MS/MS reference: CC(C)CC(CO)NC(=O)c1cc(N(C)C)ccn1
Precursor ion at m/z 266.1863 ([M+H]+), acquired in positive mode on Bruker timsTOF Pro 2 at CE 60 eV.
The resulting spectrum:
(148.0876,27) C8H10N3+, (132.0563,26) C7H6N3+, (121.0763,100) C7H9N2+, (119.0607,9) C7H7N2+, (106.0528,92) C6H6N2+, (105.0448,33) C6H5N2+, (95.0606,28) C5H7N2+, (94.0652,31) C6H8N+, (93.0574,25) C6H7N+, (92.0496,18) C6H6N+, (81.0570,24) C5H7N+, (80.0489,27) C5H6N+, (80.0366,11), (79.0415,72) C5H5N+, (78.0337,10) C5H4N+, (77.0381,8)
Ion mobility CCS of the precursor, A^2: 168.6
